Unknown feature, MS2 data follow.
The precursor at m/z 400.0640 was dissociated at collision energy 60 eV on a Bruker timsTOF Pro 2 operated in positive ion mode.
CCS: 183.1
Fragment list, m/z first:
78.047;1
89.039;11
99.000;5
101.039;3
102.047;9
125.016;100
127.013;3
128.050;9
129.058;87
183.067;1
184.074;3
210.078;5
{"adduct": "[M+H]+", "precursor_ion": "C18H15ClN5O2S+", "fragments": "129.058 C9H7N+, 128.050 C9H6N+, 125.016 C7H6Cl+, 89.039 C7H5+", "formula": "C18H14ClN5O2S", "rdbe": "14", "smiles": "O=S(=O)(Nc1ncn(Cc2ccc(Cl)cc2)n1)c1cnc2ccccc2c1"}
